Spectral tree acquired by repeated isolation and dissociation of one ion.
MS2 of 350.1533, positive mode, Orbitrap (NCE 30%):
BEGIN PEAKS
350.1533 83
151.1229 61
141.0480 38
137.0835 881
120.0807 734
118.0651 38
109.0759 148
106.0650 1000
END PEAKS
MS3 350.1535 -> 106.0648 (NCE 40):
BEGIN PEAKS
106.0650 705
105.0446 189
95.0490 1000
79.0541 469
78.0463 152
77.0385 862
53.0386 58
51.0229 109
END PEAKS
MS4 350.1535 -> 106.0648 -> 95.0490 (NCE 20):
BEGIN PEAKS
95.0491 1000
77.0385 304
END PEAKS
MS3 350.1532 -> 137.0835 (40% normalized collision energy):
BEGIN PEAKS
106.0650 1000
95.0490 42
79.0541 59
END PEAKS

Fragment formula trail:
C17H24N3O3S+ -(C10H16N2O3S)-> C7H8N+
C17H24N3O3S+ -(C9H13N2O2S)-> C8H11NO+
{"adduct": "[M+H]+", "formula": "C17H23N3O3S", "smiles": "Cn1cc(S(=O)(=O)N(CCO)c2ccccc2)c(C2CCCC2)n1"}
